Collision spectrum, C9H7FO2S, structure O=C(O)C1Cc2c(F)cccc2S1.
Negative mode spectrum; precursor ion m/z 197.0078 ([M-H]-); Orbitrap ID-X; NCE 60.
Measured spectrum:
  m/z (Th)    rel_int assignment
--------------------------------
  127.0025        999    C6H4FS-
  109.0460        325     C7H6F-
   56.9803        123      C2HS-
   95.0303        104     C6H4F-
   75.0239         87      C6H3-
   58.9959         65     C2H3S-
  149.0068         59    C8H5OS-
  151.0026         54    C8H4FS-
  133.0118         45     C8H5S-
  153.0182         32    C8H6FS-
   89.0397         25      C7H5-
